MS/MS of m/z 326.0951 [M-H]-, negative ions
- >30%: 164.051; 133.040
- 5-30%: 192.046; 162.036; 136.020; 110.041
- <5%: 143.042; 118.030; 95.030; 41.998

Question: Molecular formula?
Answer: C17H14FN3O3
Question: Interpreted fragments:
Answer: 192.046 C10H7FNO2-; 164.051 C9H7FNO-; 136.020 C7H3FNO-; 133.040 C7H5N2O-; 110.041 C6H5FN-
Question: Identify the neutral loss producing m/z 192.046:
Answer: C7H6N2O
Question: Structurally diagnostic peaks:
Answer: 41.998 = cyanate
Question: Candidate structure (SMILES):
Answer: O=C(CCC(=O)Nc1noc2ccccc12)Nc1ccc(F)cc1
Question: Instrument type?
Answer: Orbitrap ID-X
Question: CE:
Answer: NCE 60
